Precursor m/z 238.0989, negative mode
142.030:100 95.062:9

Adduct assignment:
[M-H]-
Which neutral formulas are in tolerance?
C14H13N3O (+1.3 ppm), C11H14FN3O2 (-3.5 ppm), C12H18NO2P (-5.6 ppm); 9 CHNOPSFCl formulas within 10 ppm
What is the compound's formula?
C14H13N3O
Parent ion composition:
C14H12N3O-
What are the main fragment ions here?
142.030 C9H4NO-, 95.062 C5H7N2-
Putative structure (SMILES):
C#Cc1cccc(NC(=O)c2cc(C)nn2C)c1
MS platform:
Bruker timsTOF Pro 2
Collision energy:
40 eV
CCS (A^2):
159.1
